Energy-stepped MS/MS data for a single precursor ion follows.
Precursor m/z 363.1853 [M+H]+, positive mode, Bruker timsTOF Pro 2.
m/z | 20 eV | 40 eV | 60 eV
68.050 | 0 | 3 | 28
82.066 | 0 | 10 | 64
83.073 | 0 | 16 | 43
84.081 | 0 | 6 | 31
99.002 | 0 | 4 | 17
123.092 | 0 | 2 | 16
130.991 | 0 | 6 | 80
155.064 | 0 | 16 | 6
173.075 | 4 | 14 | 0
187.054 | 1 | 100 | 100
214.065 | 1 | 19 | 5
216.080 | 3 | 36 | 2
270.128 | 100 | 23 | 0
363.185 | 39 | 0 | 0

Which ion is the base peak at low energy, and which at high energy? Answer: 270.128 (C12H20N3O2S+) and 187.054 (C7H11N2O2S+), respectively.
What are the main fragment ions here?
270.128 C12H20N3O2S+, 216.080 C8H14N3O2S+, 187.054 C7H11N2O2S+, 155.064 C7H11N2S+, 130.991 C3H3N2O2S+, 123.092 C7H11N2+, 99.002 C3H3N2S+, 84.081 C5H10N+
Best-fit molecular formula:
C18H26N4O2S
Give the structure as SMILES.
CC(C)Cn1cnc(S(=O)(=O)N2CCCC(Nc3ccccc3)C2)c1
